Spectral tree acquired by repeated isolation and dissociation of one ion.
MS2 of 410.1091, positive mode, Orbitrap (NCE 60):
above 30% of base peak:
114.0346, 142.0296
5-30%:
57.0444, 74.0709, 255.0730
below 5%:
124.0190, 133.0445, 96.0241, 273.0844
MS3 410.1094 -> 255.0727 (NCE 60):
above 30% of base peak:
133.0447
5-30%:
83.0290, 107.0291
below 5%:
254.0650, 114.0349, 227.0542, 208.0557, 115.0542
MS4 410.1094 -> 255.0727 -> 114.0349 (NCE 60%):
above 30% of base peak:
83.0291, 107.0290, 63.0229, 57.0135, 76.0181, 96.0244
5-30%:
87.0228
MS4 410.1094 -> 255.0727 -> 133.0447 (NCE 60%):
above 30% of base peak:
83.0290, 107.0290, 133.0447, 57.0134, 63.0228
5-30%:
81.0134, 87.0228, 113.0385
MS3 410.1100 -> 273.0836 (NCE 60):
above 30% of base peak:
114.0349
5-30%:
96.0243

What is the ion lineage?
C17H18F2N5O3S+ -(C2H9N3O3S)-> C15H9F2N2+ -(C6H3FN2)-> C9H6F+
C17H18F2N5O3S+ -(C2H7N3O2S)-> C15H11F2N2O+
ADDUCT	[M+H]+
FORMULA	C17H17F2N5O3S
SMILES	CN1C(N)=NC(C)(c2cc(NC(=O)c3ccc(F)cn3)ccc2F)CS1(=O)=O
NAME	Verubecestat
